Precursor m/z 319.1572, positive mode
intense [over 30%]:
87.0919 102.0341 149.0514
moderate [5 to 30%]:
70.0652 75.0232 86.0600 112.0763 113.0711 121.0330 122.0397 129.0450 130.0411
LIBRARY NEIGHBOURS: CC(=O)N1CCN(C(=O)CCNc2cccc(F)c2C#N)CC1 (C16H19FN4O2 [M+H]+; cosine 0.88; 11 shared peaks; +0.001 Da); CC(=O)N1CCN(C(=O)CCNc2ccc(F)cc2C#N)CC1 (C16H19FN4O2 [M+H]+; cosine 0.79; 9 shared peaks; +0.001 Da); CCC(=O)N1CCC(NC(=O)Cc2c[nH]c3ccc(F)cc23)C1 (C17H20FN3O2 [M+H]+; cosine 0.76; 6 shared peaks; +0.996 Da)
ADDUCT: [M+H]+
FORMULA: C16H19FN4O2
NAME: 4-{[3-(4-acetylpiperazin-1-yl)-3-oxopropyl]amino}-3-fluorobenzonitrile
SMILES: CC(=O)N1CCN(C(=O)CCNc2ccc(C#N)cc2F)CC1
INSTRUMENT: Bruker timsTOF Pro 2
COLLISION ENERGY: 60 eV
CCS: 171.2
